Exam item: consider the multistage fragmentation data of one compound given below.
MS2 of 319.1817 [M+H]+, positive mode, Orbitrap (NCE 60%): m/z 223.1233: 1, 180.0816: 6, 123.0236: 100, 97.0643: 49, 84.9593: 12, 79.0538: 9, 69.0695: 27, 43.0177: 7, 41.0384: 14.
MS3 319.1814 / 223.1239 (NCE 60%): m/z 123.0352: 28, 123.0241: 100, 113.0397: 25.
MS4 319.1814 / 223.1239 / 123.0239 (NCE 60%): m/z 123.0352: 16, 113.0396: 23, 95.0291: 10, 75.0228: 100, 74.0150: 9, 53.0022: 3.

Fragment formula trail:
C18H24FN2O2+, minus C6H8O gives C12H16FN2O+, minus C5H12N2 gives C7H4FO+
FORMULA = C18H23FN2O2
SMILES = CC1(C)CC1C(=O)N1CCCN(C(=O)c2ccc(F)cc2)CC1
